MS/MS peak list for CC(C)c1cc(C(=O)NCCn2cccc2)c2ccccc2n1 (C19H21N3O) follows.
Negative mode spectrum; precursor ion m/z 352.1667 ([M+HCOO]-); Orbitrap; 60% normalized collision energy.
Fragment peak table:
mz,intensity,formula
41.9980,2,CNO-
44.9976,39,
66.0343,49,C4H4N-
170.0965,100,
